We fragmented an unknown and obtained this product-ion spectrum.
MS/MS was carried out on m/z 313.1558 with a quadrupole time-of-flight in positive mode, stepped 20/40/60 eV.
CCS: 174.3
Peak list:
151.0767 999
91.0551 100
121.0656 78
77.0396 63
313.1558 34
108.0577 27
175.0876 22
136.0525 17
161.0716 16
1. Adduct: [M+H]+
2. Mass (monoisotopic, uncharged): 312.1474
3. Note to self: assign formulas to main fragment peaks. 151.0767 C9H11O2+; 121.0656 C8H9O+; 91.0551 C7H7+
4. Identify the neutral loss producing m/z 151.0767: C9H10N2O
5. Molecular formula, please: C18H20N2O3
6. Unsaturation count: 10
7. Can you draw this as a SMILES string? COc1cc(CNc2ccc3c(c2)C(=O)NCC3)cc(OC)c1
